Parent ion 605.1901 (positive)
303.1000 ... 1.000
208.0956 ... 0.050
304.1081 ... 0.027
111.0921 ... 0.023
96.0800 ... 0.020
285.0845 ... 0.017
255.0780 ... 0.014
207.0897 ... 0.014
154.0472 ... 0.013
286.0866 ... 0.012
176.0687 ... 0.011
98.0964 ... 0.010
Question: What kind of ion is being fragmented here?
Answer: [2M+H]+
Question: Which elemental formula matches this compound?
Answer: C10H17F3N2O3S
Question: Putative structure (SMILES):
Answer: CS(=O)(=O)NCC1CCCN(C(=O)CC(F)(F)F)C1
Question: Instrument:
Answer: Bruker timsTOF Pro 2
Question: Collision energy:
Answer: 40 eV
Question: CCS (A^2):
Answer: 215.4
